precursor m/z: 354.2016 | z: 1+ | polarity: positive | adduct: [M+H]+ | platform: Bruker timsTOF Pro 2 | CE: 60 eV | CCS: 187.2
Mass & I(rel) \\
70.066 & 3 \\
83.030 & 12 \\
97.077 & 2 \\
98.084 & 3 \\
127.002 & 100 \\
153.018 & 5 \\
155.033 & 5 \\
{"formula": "C18H28FN3OS", "name": "N-tert-butyl-2-(4-{2-[(4-fluorophenyl)sulfanyl]ethyl}piperazin-1-yl)acetamide", "smiles": "CC(C)(C)NC(=O)CN1CCN(CCSc2ccc(F)cc2)CC1"}
